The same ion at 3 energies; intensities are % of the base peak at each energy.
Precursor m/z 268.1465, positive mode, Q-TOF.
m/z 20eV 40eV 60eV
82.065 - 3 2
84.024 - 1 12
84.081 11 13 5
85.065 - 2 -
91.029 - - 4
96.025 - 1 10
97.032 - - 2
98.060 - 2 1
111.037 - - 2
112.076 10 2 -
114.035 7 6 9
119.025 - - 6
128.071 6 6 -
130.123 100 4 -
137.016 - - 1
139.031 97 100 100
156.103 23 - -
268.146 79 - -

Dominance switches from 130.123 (C7H16NO+) to 139.031 (C6H4FN2O+) across the collision energy range.
- By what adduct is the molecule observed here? [M+H]+
- Chemical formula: C13H18FN3O2
- Annotation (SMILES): CCOCC1CCN(C(=O)Nc2ccncc2F)C1
